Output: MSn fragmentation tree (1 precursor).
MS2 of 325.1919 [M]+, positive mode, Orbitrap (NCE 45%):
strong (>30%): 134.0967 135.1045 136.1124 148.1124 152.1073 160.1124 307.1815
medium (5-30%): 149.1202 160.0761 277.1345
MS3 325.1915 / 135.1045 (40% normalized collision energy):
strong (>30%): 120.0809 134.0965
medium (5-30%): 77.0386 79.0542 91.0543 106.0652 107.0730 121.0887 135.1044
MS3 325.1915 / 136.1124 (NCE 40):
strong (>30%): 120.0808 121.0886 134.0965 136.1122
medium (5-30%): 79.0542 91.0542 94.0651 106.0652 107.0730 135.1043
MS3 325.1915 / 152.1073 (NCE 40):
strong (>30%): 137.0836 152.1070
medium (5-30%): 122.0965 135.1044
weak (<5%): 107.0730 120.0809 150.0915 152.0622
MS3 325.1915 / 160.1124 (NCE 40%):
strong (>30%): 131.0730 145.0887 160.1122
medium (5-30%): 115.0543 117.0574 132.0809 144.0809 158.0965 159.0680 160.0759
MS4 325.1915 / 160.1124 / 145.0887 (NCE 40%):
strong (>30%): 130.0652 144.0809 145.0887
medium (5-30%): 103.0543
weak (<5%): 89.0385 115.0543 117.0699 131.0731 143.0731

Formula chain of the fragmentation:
C20H25N2O2+, minus C11H12NO2 gives C9H13N+
C20H25N2O2+, minus C11H11NO2 gives C9H14N+
C20H25N2O2+, minus C11H11NO gives C9H14NO+
C20H25N2O2+, minus C9H11NO2 gives C11H14N+, minus CH3 gives C10H11N+
{"formula": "C20H25N2O2+", "class": "Alkaloids and derivatives / Macroline alkaloids", "smiles": "c1(O)ccc2[nH]c3c(c2c1)CC1C(CO)C2CC3[N+]1(C)CC2=CC", "name": "Spegatrine"}
